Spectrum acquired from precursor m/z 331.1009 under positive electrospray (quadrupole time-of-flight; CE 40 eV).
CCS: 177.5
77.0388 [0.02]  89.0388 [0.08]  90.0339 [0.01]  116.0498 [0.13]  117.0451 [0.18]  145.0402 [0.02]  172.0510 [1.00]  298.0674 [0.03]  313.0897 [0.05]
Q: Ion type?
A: [M+H]+
Q: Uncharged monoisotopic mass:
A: 330.0928
Q: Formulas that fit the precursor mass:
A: C16H12F2N4O2 (+2.4 ppm), C16H15FN4OS (-4.4 ppm), C13H25Cl2O3P (+5.4 ppm), C14H11F5N4 (+9.8 ppm); 77 CHNOPSFCl formulas within 10 ppm
Q: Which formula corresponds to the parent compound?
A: C16H12F2N4O2
Q: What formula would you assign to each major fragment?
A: 313.0897 C16H11F2N4O+, 298.0674 C15H8F2N4O+, 172.0510 C9H6N3O+
Q: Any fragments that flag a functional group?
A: 77.0388 = phenyl
Q: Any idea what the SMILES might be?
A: COc1c(F)cc(NC(=O)c2cnn(-c3ccccc3)n2)cc1F
